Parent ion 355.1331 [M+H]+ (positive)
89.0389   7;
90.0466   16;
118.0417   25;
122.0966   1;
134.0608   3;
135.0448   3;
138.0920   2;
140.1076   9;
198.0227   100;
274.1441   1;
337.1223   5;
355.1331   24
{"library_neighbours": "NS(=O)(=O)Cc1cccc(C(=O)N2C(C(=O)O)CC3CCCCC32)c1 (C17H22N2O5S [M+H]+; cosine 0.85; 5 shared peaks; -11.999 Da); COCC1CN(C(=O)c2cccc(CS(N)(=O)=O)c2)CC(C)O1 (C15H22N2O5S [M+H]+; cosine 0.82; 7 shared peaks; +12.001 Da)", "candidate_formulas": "C13H24Cl2F4N2 (+1.6 ppm), C16H22N2O5S (+2.5 ppm), C14H24FO7P (+4.1 ppm); 88 CHNOPSFCl formulas within 10 ppm", "formula": "C16H22N2O5S", "precursor_ion": "C16H23N2O5S+", "groups": "carboxylic acid, amide, sulfonamide, benzene ring, piperidine", "smiles": "NS(=O)(=O)Cc1cccc(C(=O)N2CCCCC2CCC(=O)O)c1", "instrument": "Bruker timsTOF Pro 2", "collision_energy": "20/40/60 eV combined", "ccs": "179.7"}
